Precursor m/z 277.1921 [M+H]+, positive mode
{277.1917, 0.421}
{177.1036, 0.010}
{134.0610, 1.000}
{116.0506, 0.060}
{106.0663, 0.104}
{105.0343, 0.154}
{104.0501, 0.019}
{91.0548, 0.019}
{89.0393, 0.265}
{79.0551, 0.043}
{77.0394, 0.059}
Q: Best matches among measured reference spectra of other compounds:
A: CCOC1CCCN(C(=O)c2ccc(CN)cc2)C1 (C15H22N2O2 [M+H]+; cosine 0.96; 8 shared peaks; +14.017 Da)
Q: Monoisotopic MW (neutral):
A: 276.1838
Q: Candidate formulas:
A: C13H25FN2O3 (-0.4 ppm), C16H24N2O2 (+3.8 ppm), C11H25ClN6 (+6.9 ppm), C11H22F2N6 (-9.3 ppm); 9 CHNOPSFCl formulas within 10 ppm
Q: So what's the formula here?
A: C16H24N2O2
Q: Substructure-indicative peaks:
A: 105.0343 = benzoyl, 77.0394 = phenyl
Q: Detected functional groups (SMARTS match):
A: amide; primary amine; benzene ring; morpholine
Q: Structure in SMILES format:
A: NCc1ccc(C(=O)N2CCOCC2CC(C)C)cc1
Q: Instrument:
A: Bruker timsTOF Pro 2
Q: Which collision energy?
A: stepped 20/40/60 eV
